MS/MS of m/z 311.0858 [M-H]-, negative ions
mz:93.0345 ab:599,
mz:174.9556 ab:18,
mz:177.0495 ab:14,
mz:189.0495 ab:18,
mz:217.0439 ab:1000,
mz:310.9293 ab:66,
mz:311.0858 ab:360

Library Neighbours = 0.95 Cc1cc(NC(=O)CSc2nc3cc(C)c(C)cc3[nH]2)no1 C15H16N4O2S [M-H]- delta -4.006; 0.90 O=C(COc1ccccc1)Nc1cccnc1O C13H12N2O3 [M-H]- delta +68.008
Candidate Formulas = C17H16N2O2S (-0.6 ppm), C8H18FN6O2PS (-0.9 ppm), C15H18FO4P (+1.3 ppm); 29 CHNOPSFCl formulas within 5 ppm
Formula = C17H16N2O2S
Fragments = 217.0439 C11H9N2OS-, 93.0345 C6H5O-
Smiles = Cc1cc2nc(SCC(=O)c3ccc(O)cc3)[nH]c2cc1C
Instrument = Orbitrap ID-X
Collision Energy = 20% (normalized)
